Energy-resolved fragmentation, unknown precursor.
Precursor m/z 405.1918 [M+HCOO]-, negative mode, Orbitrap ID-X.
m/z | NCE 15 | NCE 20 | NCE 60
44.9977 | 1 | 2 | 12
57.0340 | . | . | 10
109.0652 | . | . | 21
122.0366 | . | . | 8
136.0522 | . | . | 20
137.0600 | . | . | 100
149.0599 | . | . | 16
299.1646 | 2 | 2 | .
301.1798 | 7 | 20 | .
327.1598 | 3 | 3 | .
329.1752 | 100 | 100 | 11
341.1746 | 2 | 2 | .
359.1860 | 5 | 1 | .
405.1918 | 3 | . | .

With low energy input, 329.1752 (C20H25O4-) is the prominent product ion; with high energy input, 137.0600 (C8H9O2-) is.
Which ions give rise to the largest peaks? 329.1752 C20H25O4-, 301.1798 C19H25O3-, 149.0599 C9H9O2-, 137.0600 C8H9O2-, 136.0522 C8H8O2-, 109.0652 C7H9O-. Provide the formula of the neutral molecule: C21H28O5. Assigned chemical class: Steroids and steroid derivatives / Hydroxysteroids. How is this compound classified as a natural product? Terpenoids > Steroids > Pregnane steroids. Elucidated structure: CC12CCC(=O)C=C1CCC1C2C(=O)CC2(C)C1CCC2(O)C(=O)CO. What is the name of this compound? cortisone. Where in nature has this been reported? Homo sapiens.
